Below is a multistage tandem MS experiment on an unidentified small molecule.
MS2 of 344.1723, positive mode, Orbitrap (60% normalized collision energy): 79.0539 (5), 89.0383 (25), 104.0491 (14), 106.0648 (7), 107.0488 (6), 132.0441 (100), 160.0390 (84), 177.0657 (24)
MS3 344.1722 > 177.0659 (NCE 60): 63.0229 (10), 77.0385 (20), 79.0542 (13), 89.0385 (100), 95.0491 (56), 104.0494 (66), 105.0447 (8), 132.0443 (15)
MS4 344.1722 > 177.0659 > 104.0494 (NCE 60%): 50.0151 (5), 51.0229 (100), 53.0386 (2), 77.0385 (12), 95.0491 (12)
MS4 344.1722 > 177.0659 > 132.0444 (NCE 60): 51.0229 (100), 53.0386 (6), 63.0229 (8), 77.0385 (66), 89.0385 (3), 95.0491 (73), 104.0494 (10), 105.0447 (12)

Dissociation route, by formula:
C17H22N5O3+ -(C8H13N3O)-> C9H9N2O2+ -(C2H3NO2)-> C7H6N+
C17H22N5O3+ -(C8H13N3O)-> C9H9N2O2+ -(CH3NO)-> C8H6NO+
{"adduct": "[M+H]+", "formula": "C17H21N5O3", "smiles": "Cc1noc(C2CCN(C(=O)c3ccc(CNC(N)=O)cc3)CC2)n1"}
